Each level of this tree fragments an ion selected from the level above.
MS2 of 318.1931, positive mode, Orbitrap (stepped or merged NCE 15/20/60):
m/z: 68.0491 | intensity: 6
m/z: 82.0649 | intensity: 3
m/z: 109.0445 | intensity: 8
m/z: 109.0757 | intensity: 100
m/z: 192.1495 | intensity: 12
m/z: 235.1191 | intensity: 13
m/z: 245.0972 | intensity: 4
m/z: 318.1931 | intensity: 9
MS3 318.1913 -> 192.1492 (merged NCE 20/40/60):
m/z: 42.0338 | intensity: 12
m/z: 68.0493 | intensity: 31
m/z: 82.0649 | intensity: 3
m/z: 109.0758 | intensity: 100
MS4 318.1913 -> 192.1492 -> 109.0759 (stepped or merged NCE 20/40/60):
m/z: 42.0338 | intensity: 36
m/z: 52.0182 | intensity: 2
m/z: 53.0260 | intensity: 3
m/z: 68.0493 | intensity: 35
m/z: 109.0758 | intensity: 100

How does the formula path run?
C16H24N5O2+ -(C5H6N2O2)-> C11H18N3+ -(C5H9N)-> C6H9N2+
Which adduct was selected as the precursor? [M+H]+. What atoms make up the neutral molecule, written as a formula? C16H23N5O2. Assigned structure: COc1cnc(OC2CCN(Cc3cn(C)nc3C)CC2)nc1.
